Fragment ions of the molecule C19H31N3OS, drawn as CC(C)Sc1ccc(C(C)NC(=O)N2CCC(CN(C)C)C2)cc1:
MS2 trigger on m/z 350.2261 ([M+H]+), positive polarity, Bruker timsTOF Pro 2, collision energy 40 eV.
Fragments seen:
137.0427,999 C8H9S+
179.0898,385 C11H15S+
135.0271,90 C8H7S+
155.1186,73 C8H15N2O+
139.0394,56
104.0623,35 C8H8+
103.0547,33 C8H7+
109.0112,29 C6H5S+
181.0857,23
Collision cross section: 186.1
